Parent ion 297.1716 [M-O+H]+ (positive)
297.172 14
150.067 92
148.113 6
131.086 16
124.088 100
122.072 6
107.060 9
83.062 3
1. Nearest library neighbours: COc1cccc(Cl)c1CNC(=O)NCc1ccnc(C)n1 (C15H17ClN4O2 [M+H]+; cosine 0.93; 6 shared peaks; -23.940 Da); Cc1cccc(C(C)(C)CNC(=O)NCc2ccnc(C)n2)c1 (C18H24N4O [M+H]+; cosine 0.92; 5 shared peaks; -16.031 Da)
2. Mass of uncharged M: 312.1586
3. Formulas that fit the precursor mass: C11H26Cl2N6 (-1.2 ppm), C17H20N4O2 (+2.0 ppm), C16H25ClN2O2 (-3.9 ppm), C16H24O6 (+6.2 ppm), C10H25FN6S2 (+8.4 ppm); 32 CHNOPSFCl formulas within 10 ppm
4. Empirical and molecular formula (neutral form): C17H20N4O2
5. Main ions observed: 150.067 C7H8N3O+; 148.113 C10H14N+; 124.088 C6H10N3+; 122.072 C6H8N3+; 107.060 C6H7N2+
6. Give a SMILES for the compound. CC(=O)N1Cc2ccccc2CC1C(=O)NCc1cnn(C)c1
7. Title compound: (3S)-2-acetyl-N-[(1-methyl-1H-pyrazol-4-yl)methyl]-1,2,3,4-tetrahydroisoquinoline-3-carboxamide
8. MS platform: Bruker timsTOF Pro 2
9. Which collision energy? 20 eV
10. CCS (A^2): 170.3
